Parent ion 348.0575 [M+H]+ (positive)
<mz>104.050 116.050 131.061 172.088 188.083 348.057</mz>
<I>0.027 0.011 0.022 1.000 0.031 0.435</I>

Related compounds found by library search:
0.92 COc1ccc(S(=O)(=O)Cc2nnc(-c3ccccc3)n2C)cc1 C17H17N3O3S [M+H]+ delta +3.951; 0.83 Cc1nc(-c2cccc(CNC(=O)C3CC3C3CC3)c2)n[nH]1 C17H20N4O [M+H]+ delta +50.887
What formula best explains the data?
C16H14ClN3O2S
What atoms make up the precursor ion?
C16H15ClN3O2S+
Product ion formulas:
172.088 C10H10N3+
Double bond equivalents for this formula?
11
Groups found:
sulfone, benzene ring, aryl chloride
Enter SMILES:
Cn1c(CS(=O)(=O)c2cccc(Cl)c2)nnc1-c1ccccc1
Instrument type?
Bruker timsTOF Pro 2
CE:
20/40/60 eV combined
Collision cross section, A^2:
180.4
